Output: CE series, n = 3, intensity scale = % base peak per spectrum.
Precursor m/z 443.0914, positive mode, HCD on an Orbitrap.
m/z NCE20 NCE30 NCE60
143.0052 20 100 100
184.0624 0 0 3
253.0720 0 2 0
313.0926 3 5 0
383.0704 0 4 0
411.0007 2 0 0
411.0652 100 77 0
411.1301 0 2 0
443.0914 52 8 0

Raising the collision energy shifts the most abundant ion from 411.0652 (C20H13ClFN4O3+) to 143.0052 (C7H5ClF+).
- Precursor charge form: [M+H]+
- Formula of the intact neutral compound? C21H16ClFN4O4
- SMILES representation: COC(=O)c1cccc(-n2ccn3c(=O)n(Cc4c(F)cccc4Cl)nc3c2=O)c1C
